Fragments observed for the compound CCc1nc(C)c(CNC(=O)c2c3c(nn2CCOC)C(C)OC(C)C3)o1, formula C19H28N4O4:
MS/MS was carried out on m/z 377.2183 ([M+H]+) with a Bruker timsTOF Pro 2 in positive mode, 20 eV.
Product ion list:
112.077:0.11 <C6H10NO+>
124.076:0.86 <C7H10NO+>
211.145:0.02 <C11H19N2O2+>
222.124:0.05 <C11H16N3O2+>
236.140:0.02 <C12H18N3O2+>
237.124:0.41 <C12H17N2O3+>
248.141:0.02 <C13H18N3O2+>
254.151:0.23 <C12H20N3O3+>
266.151:0.23 <C13H20N3O3+>
302.187:0.09
359.208:0.07 <C19H27N4O3+>
377.219:1.00 <C19H29N4O4+>
